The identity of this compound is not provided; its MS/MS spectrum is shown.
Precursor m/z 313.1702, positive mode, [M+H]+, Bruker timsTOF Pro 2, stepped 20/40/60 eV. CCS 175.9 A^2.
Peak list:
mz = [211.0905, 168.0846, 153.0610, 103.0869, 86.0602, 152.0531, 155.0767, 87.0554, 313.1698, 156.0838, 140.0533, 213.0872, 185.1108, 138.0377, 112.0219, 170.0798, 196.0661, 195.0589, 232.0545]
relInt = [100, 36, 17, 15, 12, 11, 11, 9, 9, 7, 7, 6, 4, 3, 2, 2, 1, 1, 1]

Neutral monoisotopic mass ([M+H]+): 313.1702 - 1.0073 = 312.1629 Da
Within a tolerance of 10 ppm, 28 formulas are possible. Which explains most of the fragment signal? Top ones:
C14H24N4O2S +3.0 ppm, 93%
C13H26ClFN2O3 +4.2 ppm, 56%
C12H26FN2O4P +4.8 ppm, 58%
m/z 168.0846 unexplained by C12H26FN2O4P; explained by C14H24N4O2S as C9H14NS+.
Formula C14H24N4O2S matches the most product ion signal (+3.0 ppm, 5 rings plus double bonds).
Fragment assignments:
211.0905 C10H15N2OS+, loss of C4H10N2O
168.0846 C9H14NS+, loss of C5H11N3O2
153.0610 C8H11NS+, loss of C6H14N3O2
103.0869 C4H11N2O+, loss of C10H14N2OS
86.0602 C4H8NO+, loss of C10H17N3OS
Possible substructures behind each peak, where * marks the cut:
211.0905 *C(=O)NCCc1nc(C(C)(C)C)cs1
168.0846 *CCc1nc(C(C)(C)C)cs1
153.0610 *Cc1nc(C(C)(C)C)cs1
103.0869 *NCCNC(C)=O
Confirmed: CC(=O)NCCNC(=O)NCCc1nc(C(C)(C)C)cs1 (C14H24N4O2S).
